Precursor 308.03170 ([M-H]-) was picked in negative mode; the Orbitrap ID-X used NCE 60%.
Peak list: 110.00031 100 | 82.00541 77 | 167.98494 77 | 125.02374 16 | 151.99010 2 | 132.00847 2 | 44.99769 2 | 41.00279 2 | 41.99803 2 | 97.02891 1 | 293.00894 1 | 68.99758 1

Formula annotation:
C14H12ClNO5
SMILES:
COc1ccc(NC(=O)c2cc(=O)c(OC)co2)cc1Cl
